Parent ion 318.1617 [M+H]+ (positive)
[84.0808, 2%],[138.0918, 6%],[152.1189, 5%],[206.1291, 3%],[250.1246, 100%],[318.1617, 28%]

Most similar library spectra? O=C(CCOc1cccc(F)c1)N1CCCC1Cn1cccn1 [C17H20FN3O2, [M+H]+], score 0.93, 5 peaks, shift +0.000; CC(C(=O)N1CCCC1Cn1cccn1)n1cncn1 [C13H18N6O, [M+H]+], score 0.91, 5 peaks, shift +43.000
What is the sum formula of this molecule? C17H20FN3O2
Which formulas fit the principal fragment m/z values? 250.1246 C14H17FNO2+; 206.1291 C11H16N3O+; 138.0918 C8H12NO+
Calc. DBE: 9
Report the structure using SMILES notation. O=C(CCOc1ccc(F)cc1)N1CCCC1Cn1cccn1
MS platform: Bruker timsTOF Pro 2
Collision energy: 20 eV
Collision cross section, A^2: 168.9
